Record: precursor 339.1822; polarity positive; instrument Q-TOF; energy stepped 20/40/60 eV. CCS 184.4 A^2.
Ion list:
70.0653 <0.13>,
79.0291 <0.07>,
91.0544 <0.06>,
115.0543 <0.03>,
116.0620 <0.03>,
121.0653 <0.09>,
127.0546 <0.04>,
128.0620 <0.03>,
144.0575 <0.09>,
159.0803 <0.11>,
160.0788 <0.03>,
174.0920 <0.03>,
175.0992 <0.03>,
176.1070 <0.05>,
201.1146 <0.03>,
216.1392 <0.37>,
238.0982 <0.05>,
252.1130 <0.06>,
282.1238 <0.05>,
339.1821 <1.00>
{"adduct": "[M+H]+", "formula": "C19H22N4O2", "fragments": "216.1392 C14H18NO+; 159.0803 C11H11O+; 144.0575 C8H6N3+; 121.0653 C8H9O+; 70.0653 C4H8N+", "name": "N-[1-cyclopropyl-2-(3-methoxyphenyl)pyrrolidin-3-yl]pyrazine-2-carboxamide", "smiles": "COc1cccc(C2C(NC(=O)c3cnccn3)CCN2C2CC2)c1"}
